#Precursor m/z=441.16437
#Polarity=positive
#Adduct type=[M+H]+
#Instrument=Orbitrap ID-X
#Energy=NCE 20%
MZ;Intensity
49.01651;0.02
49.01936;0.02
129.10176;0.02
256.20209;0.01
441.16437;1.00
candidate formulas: C22H19F3N6O (-0.3 ppm), C14H23F3N8O3S (+1.1 ppm), C19H25F5N2O2S (+3.2 ppm); 115 CHNOPSFCl formulas within 5 ppm
formula: C22H19F3N6O
precursor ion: C22H20F3N6O+
smiles: Cn1c(-c2n[nH]c(=O)c3ccccc23)nnc1N1CCC(c2ccc(C(F)(F)F)cc2)C1
